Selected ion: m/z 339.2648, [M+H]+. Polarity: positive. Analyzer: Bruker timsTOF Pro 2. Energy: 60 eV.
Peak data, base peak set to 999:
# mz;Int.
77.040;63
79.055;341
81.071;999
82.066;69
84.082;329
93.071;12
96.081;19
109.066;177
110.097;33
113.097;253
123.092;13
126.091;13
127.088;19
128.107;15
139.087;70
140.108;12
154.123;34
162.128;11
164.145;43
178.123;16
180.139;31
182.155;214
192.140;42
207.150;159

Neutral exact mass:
338.2569
Precursor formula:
C19H35N2O3+
Is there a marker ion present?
84.082 = tetrahydropyridinium (piperidine type)
What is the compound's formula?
C19H34N2O3
SMILES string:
COC1(C(=O)NC2CCN(C3CCCCC3O)CC2)CCCCC1
